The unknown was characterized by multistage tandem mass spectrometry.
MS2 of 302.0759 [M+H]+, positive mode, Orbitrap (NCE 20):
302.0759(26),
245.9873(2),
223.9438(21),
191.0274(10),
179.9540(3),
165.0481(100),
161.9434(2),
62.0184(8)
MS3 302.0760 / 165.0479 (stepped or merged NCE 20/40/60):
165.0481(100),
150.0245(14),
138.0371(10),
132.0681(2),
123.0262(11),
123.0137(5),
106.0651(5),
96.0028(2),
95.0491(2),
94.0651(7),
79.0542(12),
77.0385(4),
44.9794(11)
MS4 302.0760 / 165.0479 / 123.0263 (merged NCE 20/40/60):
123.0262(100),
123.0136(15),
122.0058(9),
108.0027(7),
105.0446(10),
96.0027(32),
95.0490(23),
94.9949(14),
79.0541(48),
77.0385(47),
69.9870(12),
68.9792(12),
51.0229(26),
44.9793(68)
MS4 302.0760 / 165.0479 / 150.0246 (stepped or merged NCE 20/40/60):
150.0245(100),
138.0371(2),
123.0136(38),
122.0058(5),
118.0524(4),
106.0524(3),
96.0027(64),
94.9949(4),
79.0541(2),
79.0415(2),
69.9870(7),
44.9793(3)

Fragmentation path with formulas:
C15H13FN3OS+, minus C7H4FNO gives C8H9N2S+, minus CH2N2 gives C7H7S+
C15H13FN3OS+, minus C7H4FNO gives C8H9N2S+, minus CH3 gives C7H6N2S+
FORMULA: C15H12FN3OS
SMILES: Cc1ccc2nc(NC(=O)Nc3ccc(F)cc3)sc2c1
